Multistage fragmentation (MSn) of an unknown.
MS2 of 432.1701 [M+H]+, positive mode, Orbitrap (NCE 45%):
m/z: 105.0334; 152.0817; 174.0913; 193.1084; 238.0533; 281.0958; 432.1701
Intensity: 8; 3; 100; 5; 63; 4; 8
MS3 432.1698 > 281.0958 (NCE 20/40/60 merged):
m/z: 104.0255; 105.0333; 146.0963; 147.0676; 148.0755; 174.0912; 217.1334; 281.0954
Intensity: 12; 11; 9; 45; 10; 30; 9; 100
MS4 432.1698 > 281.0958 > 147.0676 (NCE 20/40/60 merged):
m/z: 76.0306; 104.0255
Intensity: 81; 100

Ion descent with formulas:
C20H26N5O4S+ -(C7H9N3O)-> C13H17N2O3S+ -(C4H8NO2S)-> C9H9NO+
Formula	C20H25N5O4S
Smiles	COc1ccc(N2CCN(C(=O)c3ccc(S(=O)(=O)N4CCCC4)cc3)CC2)nn1
